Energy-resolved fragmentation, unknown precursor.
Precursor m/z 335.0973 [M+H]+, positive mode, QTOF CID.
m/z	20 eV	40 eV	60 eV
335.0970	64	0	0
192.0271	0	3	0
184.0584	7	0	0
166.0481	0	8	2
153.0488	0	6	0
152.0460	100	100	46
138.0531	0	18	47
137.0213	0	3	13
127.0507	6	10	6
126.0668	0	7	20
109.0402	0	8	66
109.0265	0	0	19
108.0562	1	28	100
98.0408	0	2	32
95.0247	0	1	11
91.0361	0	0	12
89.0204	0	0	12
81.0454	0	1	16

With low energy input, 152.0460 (C6H6N3O2+) is the prominent product ion; with high energy input, 108.0562 (C5H6N3+) is.
{"fragments": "152.0460 C6H6N3O2+; 138.0531 C5H7F3N+; 137.0213 C5H4F3O+; 109.0265 C4H4F3+; 108.0562 C5H6N3+; 91.0361 C4H5F2+; 89.0204 C4H3F2+", "formula": "C12H13F3N4O4", "smiles": "COc1nccc(NC(=O)N2CC(C(=O)O)C(C(F)(F)F)C2)n1"}
